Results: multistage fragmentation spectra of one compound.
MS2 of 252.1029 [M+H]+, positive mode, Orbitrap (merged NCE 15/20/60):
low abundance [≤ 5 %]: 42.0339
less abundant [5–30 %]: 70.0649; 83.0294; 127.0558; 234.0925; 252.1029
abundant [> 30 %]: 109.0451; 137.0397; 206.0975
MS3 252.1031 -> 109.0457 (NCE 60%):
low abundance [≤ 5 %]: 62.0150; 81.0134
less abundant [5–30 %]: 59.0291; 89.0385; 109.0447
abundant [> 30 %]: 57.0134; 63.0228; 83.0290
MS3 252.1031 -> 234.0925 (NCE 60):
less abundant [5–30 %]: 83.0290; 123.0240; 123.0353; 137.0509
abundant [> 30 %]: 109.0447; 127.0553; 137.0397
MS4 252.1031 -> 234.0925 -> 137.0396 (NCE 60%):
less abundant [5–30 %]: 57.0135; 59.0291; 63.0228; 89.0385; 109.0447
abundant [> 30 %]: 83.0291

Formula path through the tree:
C13H15FNO3+ -(C6H9NO3)-> C7H6F+
C13H15FNO3+ -(H2O)-> C13H13FNO2+ -(C5H7NO)-> C8H6FO+
Formula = C13H14FNO3
Smiles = OC(=O)C1(NC(=O)c2cc(C)cc(F)c2)CCC1
